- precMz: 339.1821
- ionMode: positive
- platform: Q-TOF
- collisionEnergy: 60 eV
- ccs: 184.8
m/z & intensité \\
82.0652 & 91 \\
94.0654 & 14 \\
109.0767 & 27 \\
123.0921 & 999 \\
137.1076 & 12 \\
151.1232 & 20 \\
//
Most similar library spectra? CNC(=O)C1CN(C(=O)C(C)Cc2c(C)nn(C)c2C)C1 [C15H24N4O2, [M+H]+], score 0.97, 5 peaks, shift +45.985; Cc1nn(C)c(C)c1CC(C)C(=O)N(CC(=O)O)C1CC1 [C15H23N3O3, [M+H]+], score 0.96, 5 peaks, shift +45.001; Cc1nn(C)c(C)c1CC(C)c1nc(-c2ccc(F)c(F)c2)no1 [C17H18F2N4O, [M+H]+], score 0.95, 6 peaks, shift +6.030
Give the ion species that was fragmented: [M+H]+
What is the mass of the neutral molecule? 338.1743
Which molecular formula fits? C19H22N4O2
Fragment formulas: 123.0921 C7H11N2+
What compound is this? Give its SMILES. Cc1nn(C)c(C)c1CC(C)c1nc(-c2ccc3c(c2)CCO3)no1
Putative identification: 3-(2,3-dihydro-1-benzofuran-5-yl)-5-[1-(1,3,5-trimethyl-1H-pyrazol-4-yl)propan-2-yl]-1,2,4-oxadiazole
